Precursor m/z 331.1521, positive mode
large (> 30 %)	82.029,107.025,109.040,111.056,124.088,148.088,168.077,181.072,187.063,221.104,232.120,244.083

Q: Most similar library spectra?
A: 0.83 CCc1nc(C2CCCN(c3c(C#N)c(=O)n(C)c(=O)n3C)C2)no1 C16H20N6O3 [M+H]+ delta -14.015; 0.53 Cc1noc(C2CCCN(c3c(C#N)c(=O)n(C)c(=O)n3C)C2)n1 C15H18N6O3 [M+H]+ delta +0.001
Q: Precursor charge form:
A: [M+H]+
Q: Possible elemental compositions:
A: C10H21F3N6OS (-0.4 ppm), C15H18N6O3 (+2.4 ppm), C13H15FN10 (-5.1 ppm), C19H22O5 (-5.8 ppm), C8H23FN8OS2 (+8.5 ppm); 56 CHNOPSFCl formulas within 10 ppm
Q: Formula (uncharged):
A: C15H18N6O3
Q: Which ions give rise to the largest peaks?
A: 244.083 C11H10N5O2+, 232.120 C11H14N5O+, 221.104 C10H13N4O2+, 109.040 C5H5N2O+, 82.029 C4H4NO+
Q: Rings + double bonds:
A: 10
Q: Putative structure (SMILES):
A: c1(C)nc(C2CCCN(c3c(C#N)c(=O)n(C)c(=O)n3C)C2)no1
Q: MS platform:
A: Bruker timsTOF Pro 2
Q: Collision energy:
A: 40 eV
Q: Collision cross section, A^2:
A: 171.5
